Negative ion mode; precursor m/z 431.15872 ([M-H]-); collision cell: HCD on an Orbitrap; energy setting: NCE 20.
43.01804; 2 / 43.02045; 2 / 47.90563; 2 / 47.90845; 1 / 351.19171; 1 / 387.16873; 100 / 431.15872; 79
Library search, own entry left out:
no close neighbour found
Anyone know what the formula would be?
C20H25ClN6O3
Class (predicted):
Purines and purine derivatives
SMILES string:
CC(C)C(CO)Nc1nc(Nc2ccc(C(=O)O)c(Cl)c2)c2ncn(C(C)C)c2n1
Structure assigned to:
Purvalanol B
